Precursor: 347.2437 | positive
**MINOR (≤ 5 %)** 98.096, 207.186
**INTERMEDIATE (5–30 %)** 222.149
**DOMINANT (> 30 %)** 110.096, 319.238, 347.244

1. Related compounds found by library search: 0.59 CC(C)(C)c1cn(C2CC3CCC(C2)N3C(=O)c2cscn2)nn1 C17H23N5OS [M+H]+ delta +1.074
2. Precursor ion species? [M+H]+
3. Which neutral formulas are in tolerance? C9H28F2N10O2 (-0.2 ppm), C19H30N4O2 (-1.3 ppm), C18H34O6 (+2.6 ppm), C12H30N10S (-3.3 ppm), C16H31FN4O3 (-4.6 ppm); 9 CHNOPSFCl formulas within 5 ppm
4. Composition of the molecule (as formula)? C19H30N4O2
5. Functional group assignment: amide; piperidine; pyrrolidine
6. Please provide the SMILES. CC(C)(C)c1cn(C2CC3CCC(C2)N3C(=O)C2CCOCC2)nn1
7. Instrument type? Orbitrap ID-X
8. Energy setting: 20% (normalized)
